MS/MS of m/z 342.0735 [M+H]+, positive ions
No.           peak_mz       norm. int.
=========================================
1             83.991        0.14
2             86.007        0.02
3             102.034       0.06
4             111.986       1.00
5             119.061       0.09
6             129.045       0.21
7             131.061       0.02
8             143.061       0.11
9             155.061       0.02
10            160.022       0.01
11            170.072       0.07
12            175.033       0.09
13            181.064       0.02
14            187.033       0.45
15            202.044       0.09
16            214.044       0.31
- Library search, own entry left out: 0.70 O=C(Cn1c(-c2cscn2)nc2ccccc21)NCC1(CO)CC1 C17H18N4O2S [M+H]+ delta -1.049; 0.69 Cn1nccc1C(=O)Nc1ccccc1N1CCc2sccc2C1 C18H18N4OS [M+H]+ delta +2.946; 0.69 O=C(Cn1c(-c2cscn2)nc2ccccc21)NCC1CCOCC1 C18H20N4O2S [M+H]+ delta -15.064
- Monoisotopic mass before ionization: 341.0657
- Formula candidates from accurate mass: C17H7N7O2 (+0.3 ppm), C17H15N3OS2 (+1.7 ppm), C12H15F4N3S2 (+5.5 ppm), C9H14ClF2N7OS (+7.4 ppm), C15H14F2NO4P (+9.9 ppm); 96 CHNOPSFCl formulas within 10 ppm
- Write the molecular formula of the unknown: C17H15N3OS2
- Product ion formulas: 214.044 C11H8N3S+, 187.033 C10H7N2S+, 175.033 C9H7N2S+, 143.061 C9H7N2+, 129.045 C8H5N2+, 119.061 C7H7N2+, 111.986 C4H2NOS+, 83.991 C3H2NS+
- What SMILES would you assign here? O=C(Nc1ccccc1N1CCc2sccc2C1)c1cscn1
- Which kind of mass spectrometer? Bruker timsTOF Pro 2
- CE: 60 eV
- Collision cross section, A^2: 175.6
